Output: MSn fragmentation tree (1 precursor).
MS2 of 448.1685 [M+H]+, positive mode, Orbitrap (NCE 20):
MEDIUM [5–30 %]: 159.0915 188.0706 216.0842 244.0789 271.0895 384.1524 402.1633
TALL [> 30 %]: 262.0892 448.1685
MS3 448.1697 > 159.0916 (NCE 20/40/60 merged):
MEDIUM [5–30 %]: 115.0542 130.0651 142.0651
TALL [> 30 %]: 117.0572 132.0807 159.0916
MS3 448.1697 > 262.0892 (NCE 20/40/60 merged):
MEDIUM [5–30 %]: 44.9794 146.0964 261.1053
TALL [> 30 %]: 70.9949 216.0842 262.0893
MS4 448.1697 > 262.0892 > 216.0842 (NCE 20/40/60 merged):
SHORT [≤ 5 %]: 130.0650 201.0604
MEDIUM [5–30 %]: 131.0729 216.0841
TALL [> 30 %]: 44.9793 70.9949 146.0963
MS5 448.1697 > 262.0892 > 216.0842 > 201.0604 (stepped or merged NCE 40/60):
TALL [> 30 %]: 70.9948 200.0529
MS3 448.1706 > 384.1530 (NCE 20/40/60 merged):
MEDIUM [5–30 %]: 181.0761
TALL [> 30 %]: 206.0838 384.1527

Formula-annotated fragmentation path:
C25H26N3O3S+ -(C15H15NO3S)-> C10H11N2+
C25H26N3O3S+ -(CH4O3)-> C24H22N3S+
formula: C25H25N3O3S
smiles: CC(C)c1ccc(-c2nc(CC(=O)NC(Cc3c[nH]c4ccccc34)C(=O)O)cs2)cc1
